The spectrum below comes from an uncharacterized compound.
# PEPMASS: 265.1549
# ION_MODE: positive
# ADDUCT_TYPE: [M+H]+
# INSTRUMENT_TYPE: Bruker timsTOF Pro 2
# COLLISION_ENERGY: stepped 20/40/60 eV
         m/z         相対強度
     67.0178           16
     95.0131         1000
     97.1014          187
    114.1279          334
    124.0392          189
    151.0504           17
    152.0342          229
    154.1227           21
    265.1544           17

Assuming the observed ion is [M+H]+, M is 265.1549 - 1.0073 = 264.1476 Da.
At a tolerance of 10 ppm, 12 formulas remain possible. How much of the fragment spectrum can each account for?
C14H20N2O3 +0.9 ppm, 100%
C7H20N8OS -1.7 ppm, 40%
C9H21ClN6O +4.1 ppm, 99%
C8H21N6O2P +4.8 ppm, 39%
Candidate C14H20N2O3 preferred (+0.9 ppm, RDBE 6); candidates such as C9H21ClN6O achieve the same coverage only with more heteroatom kinds.
Working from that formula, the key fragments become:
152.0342 C7H6NO3+, loss of C7H15N
124.0392 C6H6NO2+, loss of C8H15NO
114.1279 C7H16N+, loss of C7H5NO3
97.1014 C7H13+, loss of C7H8N2O3
95.0131 C5H3O2+, loss of C9H18N2O
The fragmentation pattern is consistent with CC1CCCCC1NC(=O)CNC(=O)c1ccoc1, formula C14H20N2O3.
